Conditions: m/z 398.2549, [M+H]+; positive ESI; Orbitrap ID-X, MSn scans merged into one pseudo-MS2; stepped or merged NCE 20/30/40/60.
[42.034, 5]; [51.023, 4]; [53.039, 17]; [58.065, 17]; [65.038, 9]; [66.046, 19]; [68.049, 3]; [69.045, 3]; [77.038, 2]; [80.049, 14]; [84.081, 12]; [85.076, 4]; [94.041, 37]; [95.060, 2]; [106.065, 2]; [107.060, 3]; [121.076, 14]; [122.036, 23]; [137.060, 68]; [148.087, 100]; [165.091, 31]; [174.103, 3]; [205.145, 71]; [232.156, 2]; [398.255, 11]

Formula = C22H31N5O2
Rdbe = 10
Class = Diazinanes / Piperazines
Smiles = CCOc1ccc(CN2CCc3nc(N4CCN(C)CC4)ncc3C2)cc1OC
Name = 1-{6-[(4-ETHOXY-3-METHOXYPHENYL)METHYL]-5H,6H,7H,8H-PYRIDO[4,3-D]PYRIMIDIN-2-YL}-4-METHYLPIPERAZINE
